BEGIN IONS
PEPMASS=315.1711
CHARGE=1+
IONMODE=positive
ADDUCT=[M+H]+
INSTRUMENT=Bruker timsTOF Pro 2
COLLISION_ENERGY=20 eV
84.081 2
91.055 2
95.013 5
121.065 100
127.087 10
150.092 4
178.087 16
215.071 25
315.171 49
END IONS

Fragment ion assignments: 178.087 C10H12NO2+; 150.092 C9H12NO+; 127.087 C6H11N2O+; 121.065 C8H9O+; 95.013 C5H3O2+
What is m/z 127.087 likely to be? C6H11N2O+
Which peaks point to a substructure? 91.055 = benzyl/tropylium, 84.081 = tetrahydropyridinium (piperidine type)
Molecular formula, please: C18H22N2O3
Substructures: amide; methoxy; secondary amine; benzene ring; piperidine; furan
Structure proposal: COc1cccc(CNC2CCN(C(=O)c3ccoc3)CC2)c1
Putative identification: 1-(furan-3-carbonyl)-N-[(3-methoxyphenyl)methyl]piperidin-4-amine
